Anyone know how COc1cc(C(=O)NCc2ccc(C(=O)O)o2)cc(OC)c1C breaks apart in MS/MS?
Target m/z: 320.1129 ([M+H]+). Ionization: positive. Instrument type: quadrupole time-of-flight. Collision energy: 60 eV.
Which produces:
69.0349:13 [C4H5O+]
77.0398:17 [C6H5+]
78.0477:7
79.0187:100 [C5H3O+]
79.0551:10
91.0551:66 [C7H7+]
93.0343:5 [C6H5O+]
97.0293:50 [C5H5O2+]
107.0495:5 [C7H7O+]
108.0579:14 [C7H8O+]
121.0294:18
123.0812:9 [C8H11O+]
125.0239:45 [C6H5O3+]
136.0526:23 [C8H8O2+]
138.0687:6 [C8H10O2+]
CCS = 177.7
